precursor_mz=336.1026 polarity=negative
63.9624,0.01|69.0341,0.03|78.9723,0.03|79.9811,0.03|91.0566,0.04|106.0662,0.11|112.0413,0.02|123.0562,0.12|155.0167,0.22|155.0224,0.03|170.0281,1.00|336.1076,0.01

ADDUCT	[M-H]-
FORMULA	C15H19N3O4S
RDBE	8
SMILES	Cc1noc(C2OCCC2CNS(=O)(=O)c2ccccc2C)n1
INSTRUMENT	Bruker timsTOF Pro 2
COLLISION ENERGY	40 eV
CCS	175.6
